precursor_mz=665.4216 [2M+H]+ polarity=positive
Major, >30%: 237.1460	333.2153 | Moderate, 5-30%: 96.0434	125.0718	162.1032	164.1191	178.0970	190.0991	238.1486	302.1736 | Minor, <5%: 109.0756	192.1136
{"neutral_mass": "332.2073", "formula": "C15H24N8O", "smiles": "CCCn1nnnc1CNC1CC(=O)N(C)C1c1cnn(C)c1C", "instrument": "Bruker timsTOF Pro 2", "collision_energy": "stepped 20/40/60 eV", "ccs": "257.9"}
